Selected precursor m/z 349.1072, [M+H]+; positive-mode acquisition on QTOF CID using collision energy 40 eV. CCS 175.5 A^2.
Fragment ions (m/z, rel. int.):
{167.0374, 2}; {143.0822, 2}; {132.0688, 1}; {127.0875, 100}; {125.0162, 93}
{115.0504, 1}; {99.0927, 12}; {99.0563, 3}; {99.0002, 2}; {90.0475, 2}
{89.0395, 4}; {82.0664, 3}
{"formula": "C16H17ClN4O3", "smiles": "CCN1CCN(Cc2nc(Cc3ccccc3Cl)no2)C(=O)C1=O"}
